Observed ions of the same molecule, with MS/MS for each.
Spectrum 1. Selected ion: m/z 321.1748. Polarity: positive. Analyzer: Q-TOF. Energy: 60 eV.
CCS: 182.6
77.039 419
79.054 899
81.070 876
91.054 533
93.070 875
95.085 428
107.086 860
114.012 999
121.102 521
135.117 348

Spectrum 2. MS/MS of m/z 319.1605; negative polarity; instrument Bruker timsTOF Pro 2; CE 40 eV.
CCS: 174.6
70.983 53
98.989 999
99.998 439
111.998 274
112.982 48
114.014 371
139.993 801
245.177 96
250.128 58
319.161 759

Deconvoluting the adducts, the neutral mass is 320.1675 from 321.1748 as [M+H]+; 320.1678 from 319.1605 as [M-H]-.
FORMULA: C16H24N4OS
FRAGMENTS: from the [M+H]+ precursor, 114.012 C3H4N3S+, 107.086 C8H11+, 93.070 C7H9+, 81.070 C6H9+, 79.054 C6H7+
SMILES: CC(NC(=O)CSc1nnc[nH]1)C12CC3CC(CC(C3)C1)C2
